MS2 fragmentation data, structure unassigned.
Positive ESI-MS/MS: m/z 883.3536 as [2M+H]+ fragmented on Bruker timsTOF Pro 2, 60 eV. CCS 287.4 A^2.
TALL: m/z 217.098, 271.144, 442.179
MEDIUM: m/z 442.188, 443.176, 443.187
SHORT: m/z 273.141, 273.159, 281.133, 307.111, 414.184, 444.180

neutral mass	441.1722
formula	C23H27N3O4S
rdbe	12
groups	imide; tertiary amine; sulfonamide; benzene ring; piperidine
name	N-[1-(1-benzyl-2,5-dioxopyrrolidin-3-yl)piperidin-4-yl]-3-methylbenzene-1-sulfonamide
smiles	Cc1cccc(S(=O)(=O)NC2CCN(C3CC(=O)N(Cc4ccccc4)C3=O)CC2)c1
